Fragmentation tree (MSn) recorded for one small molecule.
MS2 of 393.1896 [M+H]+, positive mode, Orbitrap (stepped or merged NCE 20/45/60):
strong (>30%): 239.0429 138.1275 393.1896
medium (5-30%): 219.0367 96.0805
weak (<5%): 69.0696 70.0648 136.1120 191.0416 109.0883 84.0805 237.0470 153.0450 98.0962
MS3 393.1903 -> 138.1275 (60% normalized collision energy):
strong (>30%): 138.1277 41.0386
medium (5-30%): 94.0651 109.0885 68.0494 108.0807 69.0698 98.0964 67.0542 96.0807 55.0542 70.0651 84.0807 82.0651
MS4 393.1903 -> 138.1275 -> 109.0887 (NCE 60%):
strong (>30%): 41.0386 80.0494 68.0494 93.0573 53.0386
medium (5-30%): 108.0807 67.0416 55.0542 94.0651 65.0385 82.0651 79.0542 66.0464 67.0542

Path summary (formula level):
C20H24F3N4O+ -(C11H8F3N3O)-> C9H16N+ -(C2H5)-> C7H11N+
{"formula": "C20H23F3N4O", "smiles": "n1cc(C(=O)NCC2CCN(C3CC3)CC2)c(C(F)(F)F)n1-c1ccccc1"}
